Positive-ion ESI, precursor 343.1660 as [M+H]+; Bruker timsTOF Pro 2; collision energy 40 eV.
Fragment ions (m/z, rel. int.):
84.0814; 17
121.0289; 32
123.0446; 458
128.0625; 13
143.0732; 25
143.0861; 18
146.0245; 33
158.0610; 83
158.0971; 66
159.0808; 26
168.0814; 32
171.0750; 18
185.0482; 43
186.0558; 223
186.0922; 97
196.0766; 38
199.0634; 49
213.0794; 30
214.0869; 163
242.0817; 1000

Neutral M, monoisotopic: 342.1580. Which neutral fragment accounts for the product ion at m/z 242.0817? C5H11NO. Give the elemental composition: C19H22N2O4. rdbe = 10. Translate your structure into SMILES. CCc1ccc(C(=O)Nc2cccc(C(=O)N3CCCC(O)C3)c2)o1. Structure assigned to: 5-ethyl-N-[3-(3-hydroxypiperidine-1-carbonyl)phenyl]furan-2-carboxamide.
